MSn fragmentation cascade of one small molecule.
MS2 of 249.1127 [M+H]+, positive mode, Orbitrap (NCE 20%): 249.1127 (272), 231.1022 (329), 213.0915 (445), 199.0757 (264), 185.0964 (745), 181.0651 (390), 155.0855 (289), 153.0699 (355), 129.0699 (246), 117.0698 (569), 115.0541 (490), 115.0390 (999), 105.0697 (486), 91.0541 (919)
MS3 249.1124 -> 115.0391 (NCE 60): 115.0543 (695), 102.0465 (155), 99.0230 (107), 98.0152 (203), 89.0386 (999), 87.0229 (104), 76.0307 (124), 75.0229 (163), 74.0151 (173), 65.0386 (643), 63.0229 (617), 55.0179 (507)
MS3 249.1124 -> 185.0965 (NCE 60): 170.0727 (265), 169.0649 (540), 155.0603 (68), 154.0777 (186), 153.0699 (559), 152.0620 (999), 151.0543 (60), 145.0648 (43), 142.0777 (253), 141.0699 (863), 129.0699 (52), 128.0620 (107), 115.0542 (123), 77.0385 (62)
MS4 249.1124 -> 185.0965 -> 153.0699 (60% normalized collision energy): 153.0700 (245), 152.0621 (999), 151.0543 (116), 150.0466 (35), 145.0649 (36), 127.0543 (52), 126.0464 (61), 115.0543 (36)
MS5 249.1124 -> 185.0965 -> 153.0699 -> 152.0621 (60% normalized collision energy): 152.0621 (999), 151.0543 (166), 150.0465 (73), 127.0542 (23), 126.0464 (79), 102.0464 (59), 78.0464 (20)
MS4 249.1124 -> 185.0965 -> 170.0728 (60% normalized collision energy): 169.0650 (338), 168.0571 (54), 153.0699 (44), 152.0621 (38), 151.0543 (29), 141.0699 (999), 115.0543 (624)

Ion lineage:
C14H17O4+ -(C9H10O)-> C5H7O3+
C14H17O4+ -(CH4O3)-> C13H13O+ -(CH4O)-> C12H9+ -(H)-> C12H8+
C14H17O4+ -(CH4O3)-> C13H13O+ -(CH3)-> C12H10O+
- What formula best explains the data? C14H16O4
- What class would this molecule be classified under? Kavalactones
- So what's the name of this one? (+)-Dihydrokawain-5-ol
- Please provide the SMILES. COC1=CC(=O)OC(CCc2ccccc2)C1O
